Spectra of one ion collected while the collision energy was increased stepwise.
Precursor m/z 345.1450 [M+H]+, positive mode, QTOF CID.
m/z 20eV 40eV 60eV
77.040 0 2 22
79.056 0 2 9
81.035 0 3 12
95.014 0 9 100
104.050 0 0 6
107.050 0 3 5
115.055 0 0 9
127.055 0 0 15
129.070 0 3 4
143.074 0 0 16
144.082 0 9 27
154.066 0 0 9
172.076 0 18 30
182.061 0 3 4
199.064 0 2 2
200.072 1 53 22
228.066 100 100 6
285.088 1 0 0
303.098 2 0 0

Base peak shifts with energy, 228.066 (C13H10NO3+) first, then 95.014 (C5H3O2+) at the top of the ramp.
1. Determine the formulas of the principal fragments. 228.066 C13H10NO3+; 200.072 C12H10NO2+; 172.076 C11H10NO+; 144.082 C10H10N+; 143.074 C10H9N+; 95.014 C5H3O2+; 81.035 C5H5O+; 77.040 C6H5+
2. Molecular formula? C18H20N2O5
3. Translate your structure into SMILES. Cc1ccc(C(=O)NCC(=O)OC(C)C)cc1NC(=O)c1ccco1
